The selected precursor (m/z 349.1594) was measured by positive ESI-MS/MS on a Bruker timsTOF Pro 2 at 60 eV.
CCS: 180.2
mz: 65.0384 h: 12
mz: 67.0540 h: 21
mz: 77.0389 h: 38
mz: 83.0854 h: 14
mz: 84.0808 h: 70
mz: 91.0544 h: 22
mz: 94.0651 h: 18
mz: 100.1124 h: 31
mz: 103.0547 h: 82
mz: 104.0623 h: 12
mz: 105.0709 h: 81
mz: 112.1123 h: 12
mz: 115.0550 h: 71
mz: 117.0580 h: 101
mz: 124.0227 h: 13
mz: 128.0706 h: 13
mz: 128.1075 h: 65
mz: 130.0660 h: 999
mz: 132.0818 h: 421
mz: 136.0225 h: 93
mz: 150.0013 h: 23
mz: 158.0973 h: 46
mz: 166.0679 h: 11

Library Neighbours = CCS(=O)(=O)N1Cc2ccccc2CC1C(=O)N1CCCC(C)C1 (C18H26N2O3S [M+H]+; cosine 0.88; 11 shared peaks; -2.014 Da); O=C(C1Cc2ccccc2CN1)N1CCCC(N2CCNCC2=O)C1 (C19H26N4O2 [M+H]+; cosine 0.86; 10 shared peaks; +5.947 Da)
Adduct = [M+H]+
Neutral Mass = 348.1508
Formula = C18H24N2O3S
Fragments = 132.0818 C9H10N+, 130.0660 C9H8N+, 117.0580 C8H7N+
Diagnostic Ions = 84.0808 = tetrahydropyridinium (piperidine type); 77.0389 = phenyl
Groups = amide, carbamate, thioether, benzene ring, piperidine
Smiles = CCOC(=O)N1CCC(C(=O)N2CCCSc3ccccc32)CC1
